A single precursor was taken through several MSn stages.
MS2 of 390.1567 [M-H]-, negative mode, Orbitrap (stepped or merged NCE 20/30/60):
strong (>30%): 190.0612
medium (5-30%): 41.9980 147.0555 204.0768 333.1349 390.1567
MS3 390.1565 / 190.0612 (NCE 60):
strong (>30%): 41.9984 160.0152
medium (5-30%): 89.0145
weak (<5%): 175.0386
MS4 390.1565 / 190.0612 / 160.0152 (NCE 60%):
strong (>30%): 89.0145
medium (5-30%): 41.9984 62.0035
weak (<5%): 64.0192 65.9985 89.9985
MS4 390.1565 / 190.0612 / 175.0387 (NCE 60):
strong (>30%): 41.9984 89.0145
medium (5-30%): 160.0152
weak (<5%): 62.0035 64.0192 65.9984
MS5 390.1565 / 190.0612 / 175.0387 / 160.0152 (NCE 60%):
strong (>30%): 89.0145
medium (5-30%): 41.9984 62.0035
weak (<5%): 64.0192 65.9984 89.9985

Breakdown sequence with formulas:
C21H20N5O3-, minus C12H12N2O gives C9H8N3O2-, minus C2H6 gives C7H2N3O2-
C21H20N5O3-, minus C12H12N2O gives C9H8N3O2-, minus CH3 gives C8H5N3O2-, minus CH3 gives C7H2N3O2-
1. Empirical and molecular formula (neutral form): C21H21N5O3
2. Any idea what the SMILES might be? Cc1cc(C(=O)NCCc2c[nH]c3ccccc23)c2c(=O)n(C)c(=O)n(C)c2n1
3. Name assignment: N-[2-(1H-INDOL-3-YL)ETHYL]-1,3,7-TRIMETHYL-2,4-DIOXO-1H,2H,3H,4H-PYRIDO[2,3-D]PYRIMIDINE-5-CARBOXAMIDE
